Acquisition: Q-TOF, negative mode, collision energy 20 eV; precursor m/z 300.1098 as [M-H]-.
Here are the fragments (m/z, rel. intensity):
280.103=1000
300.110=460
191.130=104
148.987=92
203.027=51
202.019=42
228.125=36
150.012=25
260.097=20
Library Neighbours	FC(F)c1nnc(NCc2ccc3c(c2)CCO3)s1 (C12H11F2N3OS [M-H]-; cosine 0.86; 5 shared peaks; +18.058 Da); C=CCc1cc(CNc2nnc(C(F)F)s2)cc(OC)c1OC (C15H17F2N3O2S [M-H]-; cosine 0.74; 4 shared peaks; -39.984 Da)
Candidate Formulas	C12H17F2N5S (-0.7 ppm), C9H16ClN9O (+1.5 ppm), C13H19NO7 (+3.1 ppm), C7H21ClN7O2P (-4.0 ppm), C10H23NO7S (-8.1 ppm); 31 CHNOPSFCl formulas within 10 ppm
Formula	C12H17F2N5S
Fragments	280.103 C12H15FN5S-, 203.027 C8H5N5S-, 202.019 C8H4N5S-
Rdbe	6
Groups	pyrazole
Smiles	n1nc(NCc2cn(C)nc2C(C)(C)C)sc1C(F)F
